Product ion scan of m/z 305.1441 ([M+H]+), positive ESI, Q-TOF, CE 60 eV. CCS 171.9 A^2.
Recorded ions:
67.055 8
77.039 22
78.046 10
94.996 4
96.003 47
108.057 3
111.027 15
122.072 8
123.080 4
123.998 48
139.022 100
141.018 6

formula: C15H20N4OS
smiles: CCc1ccc(C(=O)N2CCC(c3nncn3C)CC2)s1
